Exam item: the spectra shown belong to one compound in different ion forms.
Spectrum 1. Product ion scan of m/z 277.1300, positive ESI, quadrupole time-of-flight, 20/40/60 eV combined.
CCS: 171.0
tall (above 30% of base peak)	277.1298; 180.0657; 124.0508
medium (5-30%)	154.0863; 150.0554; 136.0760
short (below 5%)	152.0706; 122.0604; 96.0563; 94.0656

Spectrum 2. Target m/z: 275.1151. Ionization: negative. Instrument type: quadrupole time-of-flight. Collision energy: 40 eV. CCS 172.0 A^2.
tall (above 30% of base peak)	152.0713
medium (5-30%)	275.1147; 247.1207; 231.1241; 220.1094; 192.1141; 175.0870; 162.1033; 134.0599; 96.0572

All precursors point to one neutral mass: 276.1227 from 277.1300 as [M+H]+, 276.1224 from 275.1151 as [M-H]-.
Question: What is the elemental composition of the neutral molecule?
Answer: C13H16N4O3
Question: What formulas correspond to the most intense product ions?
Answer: from the [M-H]- precursor, 247.1207 C12H15N4O2-, 231.1241 C12H15N4O-, 152.0713 C8H10NO2-, 134.0599 C8H8NO-, 96.0572 C4H6N3-
Question: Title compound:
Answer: N-(1-methyl-1H-pyrazol-5-yl)-2-(oxan-4-yl)-1,3-oxazole-4-carboxamide
Question: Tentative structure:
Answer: Cn1nccc1NC(=O)c1coc(C2CCOCC2)n1
